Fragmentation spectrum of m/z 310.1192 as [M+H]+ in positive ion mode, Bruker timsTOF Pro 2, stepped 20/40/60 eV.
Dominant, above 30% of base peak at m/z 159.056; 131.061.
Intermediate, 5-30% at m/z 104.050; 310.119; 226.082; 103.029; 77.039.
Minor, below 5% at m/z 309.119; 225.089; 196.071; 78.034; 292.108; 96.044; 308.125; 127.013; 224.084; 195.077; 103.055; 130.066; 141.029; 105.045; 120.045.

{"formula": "C17H15N3O3", "smiles": "C(=O)(OC)c1ccc(NC(=O)c2cn3c(C)cccc3n2)cc1"}
